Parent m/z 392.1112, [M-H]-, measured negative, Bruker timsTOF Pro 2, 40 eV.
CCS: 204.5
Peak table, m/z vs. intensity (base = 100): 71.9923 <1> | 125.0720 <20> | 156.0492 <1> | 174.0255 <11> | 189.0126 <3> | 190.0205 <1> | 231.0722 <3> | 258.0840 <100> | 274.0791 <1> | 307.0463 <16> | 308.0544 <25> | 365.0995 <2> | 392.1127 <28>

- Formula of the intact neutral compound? C18H23N3O3S2
- Can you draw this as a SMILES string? CCCCC(=O)Nc1nc(-c2ccc(S(=O)(=O)N3CCCC3)cc2)cs1
